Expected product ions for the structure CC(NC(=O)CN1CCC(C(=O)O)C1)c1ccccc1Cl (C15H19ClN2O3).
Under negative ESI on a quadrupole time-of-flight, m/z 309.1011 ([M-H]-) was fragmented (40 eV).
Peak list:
m/z	rel. int.	Ion
126.056	100	C6H8NO2-
99.057	29	C4H7N2O-
309.102	27	C15H18ClN2O3-
223.065	25	C11H12ClN2O-
211.064	15	C10H12ClN2O-
97.041	8	C4H5N2O-
110.061	7	C6H8NO-
153.102	7	C8H13N2O-
265.111	7	C14H18ClN2O-
114.054	7	C5H8NO2-
83.026	4	C3H3N2O-
291.094	3
154.051	3	C7H8NO3-
Collision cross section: 172.6
